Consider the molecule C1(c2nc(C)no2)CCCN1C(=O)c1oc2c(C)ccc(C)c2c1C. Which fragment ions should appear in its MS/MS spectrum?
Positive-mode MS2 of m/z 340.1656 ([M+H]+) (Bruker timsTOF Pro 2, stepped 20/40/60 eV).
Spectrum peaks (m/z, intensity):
strong (>30%): 187.0770
medium (5-30%): 91.0549 116.0628 131.0866 180.0779 256.1342 340.1663
weak (<5%): 115.0551
CCS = 181.4
